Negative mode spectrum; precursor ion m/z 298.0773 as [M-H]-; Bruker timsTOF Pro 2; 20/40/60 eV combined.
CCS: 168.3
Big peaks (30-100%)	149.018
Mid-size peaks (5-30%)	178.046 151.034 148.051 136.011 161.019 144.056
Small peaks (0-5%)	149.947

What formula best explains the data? C14H13N5OS. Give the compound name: 3-{3-cyano-4H,5H,6H,7H-thieno[2,3-c]pyridin-2-yl}-1-(pyridin-3-yl)urea. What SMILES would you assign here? N#Cc1c(NC(=O)Nc2cccnc2)sc2c1CCNC2.
